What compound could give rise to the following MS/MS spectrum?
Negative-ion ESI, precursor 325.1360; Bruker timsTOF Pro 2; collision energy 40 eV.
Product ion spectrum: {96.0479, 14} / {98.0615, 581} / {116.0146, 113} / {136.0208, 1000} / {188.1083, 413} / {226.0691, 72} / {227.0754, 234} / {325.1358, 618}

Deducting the [M-H]- adduct from the precursor gives 325.1360 + 1.0073 = 326.1433 Da.
For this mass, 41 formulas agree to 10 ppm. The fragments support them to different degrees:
C19H19FN2O2 +0.7 ppm, 100%
C14H20ClFN6 +3.3 ppm, 99%
C22H18N2O +4.2 ppm, 96%
C12H16F2N8O +5.4 ppm, 99%
C15H15FN8 +8.9 ppm, 96%
Tie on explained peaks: C19H19FN2O2 vs C14H20ClFN6. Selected C19H19FN2O2 at +0.7 ppm, RDBE 11.
Proposed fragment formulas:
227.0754 C14H10FNO-, loss of C5H8NO
226.0691 C14H9FNO-, loss of C5H9NO
188.1083 C12H14NO-, loss of C7H4FNO
136.0208 C7H3FNO-, loss of C12H15NO
116.0146 C7H2NO-, loss of C12H16FNO
98.0615 C5H8NO-, loss of C14H10FNO
The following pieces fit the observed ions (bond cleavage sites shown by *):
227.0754 *Cc1ccc(C(=O)Nc2ccc(F)cc2)cc1
226.0691 *Cc1ccc(C(=O)Nc2ccc(F)cc2)cc1
188.1083 *c1ccc(CN2CCCCC2=O)cc1
136.0208 *C(=O)Nc1ccc(F)cc1
So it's O=C(Nc1ccc(F)cc1)c1ccc(CN2CCCCC2=O)cc1, which fits C19H19FN2O2.
